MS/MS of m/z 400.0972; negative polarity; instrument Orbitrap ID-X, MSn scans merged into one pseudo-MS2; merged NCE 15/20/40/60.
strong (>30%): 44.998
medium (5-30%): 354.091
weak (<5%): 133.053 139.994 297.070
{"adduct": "[M+HCOO]-", "candidate_formulas": "C18H17N3O3S (-0.2 ppm), C11H23ClN5O2PS (-2.4 ppm), C12H19ClF5NO3 (+4.6 ppm), C15H15F6NO2 (-4.8 ppm); 47 CHNOPSFCl formulas within 5 ppm", "formula": "C18H17N3O3S", "fragments": "354.091 C18H16N3O3S-", "rdbe": "12", "smiles": "CNC(=O)c1ccc(S(=O)(=O)N(C)c2cccc3cccnc23)cc1"}
